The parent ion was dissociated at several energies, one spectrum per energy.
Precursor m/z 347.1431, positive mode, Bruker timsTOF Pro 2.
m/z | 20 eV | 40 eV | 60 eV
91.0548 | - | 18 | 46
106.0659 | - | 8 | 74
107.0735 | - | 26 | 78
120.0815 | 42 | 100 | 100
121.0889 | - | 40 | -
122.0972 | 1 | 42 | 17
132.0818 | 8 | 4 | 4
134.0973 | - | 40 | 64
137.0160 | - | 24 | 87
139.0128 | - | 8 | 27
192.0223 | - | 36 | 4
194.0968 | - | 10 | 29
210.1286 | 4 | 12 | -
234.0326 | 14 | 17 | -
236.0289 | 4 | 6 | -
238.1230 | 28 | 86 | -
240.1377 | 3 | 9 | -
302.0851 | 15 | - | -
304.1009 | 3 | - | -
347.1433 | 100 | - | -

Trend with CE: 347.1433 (C18H23N2O3S+) dominant early, 120.0815 (C8H10N+) dominant late.
Adduct: [M+H]+. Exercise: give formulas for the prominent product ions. 302.0851 C16H16NO3S+; 238.1230 C16H16NO+; 210.1286 C15H16N+; 194.0968 C14H12N+; 134.0973 C9H12N+; 122.0972 C8H12N+; 121.0889 C8H11N+; 120.0815 C8H10N+. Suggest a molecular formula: C18H22N2O3S. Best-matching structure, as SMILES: CCNS(=O)(=O)c1ccc(CC(=O)N(C)c2ccc(C)cc2)cc1.
